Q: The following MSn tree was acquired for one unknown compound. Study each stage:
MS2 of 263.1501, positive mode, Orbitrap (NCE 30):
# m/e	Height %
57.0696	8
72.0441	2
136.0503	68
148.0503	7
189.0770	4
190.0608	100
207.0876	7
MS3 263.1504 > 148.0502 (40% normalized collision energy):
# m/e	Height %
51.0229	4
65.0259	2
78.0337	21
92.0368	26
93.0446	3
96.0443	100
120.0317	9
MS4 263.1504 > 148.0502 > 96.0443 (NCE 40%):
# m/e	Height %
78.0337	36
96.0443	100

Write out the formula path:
C13H19N4O2+ -(C6H13NO)-> C7H6N3O+ -(C2N2)-> C5H6NO+
Ion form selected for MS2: [M+H]+. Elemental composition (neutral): C13H18N4O2. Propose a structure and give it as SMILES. CC(C)(C)NC(=O)CCn1nc2ccccn2c1=O.
